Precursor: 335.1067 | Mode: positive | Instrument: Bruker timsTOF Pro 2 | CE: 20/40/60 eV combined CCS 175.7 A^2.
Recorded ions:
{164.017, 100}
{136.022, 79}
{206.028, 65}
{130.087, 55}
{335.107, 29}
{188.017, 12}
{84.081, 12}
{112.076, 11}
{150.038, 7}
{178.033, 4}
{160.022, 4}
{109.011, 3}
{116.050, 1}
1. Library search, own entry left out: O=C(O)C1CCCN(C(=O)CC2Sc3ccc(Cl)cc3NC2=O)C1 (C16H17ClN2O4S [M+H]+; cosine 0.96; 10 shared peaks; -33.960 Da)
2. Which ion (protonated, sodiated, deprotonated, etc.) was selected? [M+H]+
3. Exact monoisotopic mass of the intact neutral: 334.0987
4. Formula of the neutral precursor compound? C16H18N2O4S
5. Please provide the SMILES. CC1(C(=O)O)CCN(C(=O)CC2Sc3ccccc3NC2=O)C1
6. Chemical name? 3-methyl-1-[2-(3-oxo-3,4-dihydro-2H-1,4-benzothiazin-2-yl)acetyl]pyrrolidine-3-carboxylic acid
